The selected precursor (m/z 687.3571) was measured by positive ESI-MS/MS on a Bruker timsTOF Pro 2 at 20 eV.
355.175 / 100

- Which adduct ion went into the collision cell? [2M+Na]+
- What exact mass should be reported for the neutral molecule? 332.1848
- MolecularFormula: C17H24N4O3
- Rings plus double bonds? 8
